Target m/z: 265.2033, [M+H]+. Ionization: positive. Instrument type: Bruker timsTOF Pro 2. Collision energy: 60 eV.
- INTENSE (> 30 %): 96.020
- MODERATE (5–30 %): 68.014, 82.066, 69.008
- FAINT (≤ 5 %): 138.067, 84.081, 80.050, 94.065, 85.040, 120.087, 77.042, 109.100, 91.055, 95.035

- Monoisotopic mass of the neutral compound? 264.1950
- Candidate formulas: C11H25FN4O2 (-0.5 ppm), C14H24N4O (+3.8 ppm), C11H28N4OS (-8.9 ppm); 7 CHNOPSFCl formulas within 10 ppm
- Formula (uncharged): C14H24N4O
- Assigned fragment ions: 138.067 C6H8N3O+; 96.020 C3H2N3O+; 84.081 C5H10N+; 82.066 C5H8N+; 80.050 C5H6N+; 68.014 C3H2NO+
- Name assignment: N-(3,3-dimethylcyclohexyl)-1-(propan-2-yl)-1H-1,2,3-triazole-4-carboxamide
- 2D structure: CC(C)n1cc(C(=O)NC2CCCC(C)(C)C2)nn1
